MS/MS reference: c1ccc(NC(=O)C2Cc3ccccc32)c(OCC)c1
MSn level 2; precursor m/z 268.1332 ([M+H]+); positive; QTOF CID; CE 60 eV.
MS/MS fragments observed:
big peaks [>30%]	77.0389 [C6H5+], 103.0546 [C8H7+]
mid-size peaks [5-30%]	80.0496 [C5H6N+], 92.0497 [C6H6N+], 165.0703
small peaks [<5%]	91.0545 [C7H7+], 102.0468 [C8H6+], 152.0617
CCS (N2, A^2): 159.1
